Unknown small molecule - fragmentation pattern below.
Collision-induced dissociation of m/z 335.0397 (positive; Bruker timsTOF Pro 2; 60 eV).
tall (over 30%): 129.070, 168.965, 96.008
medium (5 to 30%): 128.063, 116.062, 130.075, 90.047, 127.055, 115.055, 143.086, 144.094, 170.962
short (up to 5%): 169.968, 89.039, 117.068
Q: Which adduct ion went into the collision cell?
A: [M+H]+
Q: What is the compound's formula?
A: C15H15BrN2O2
Q: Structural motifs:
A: amide, benzene ring, piperidine, aryl bromide
Q: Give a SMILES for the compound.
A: O=C(c1ccon1)N1CCC(c2ccc(Br)cc2)CC1
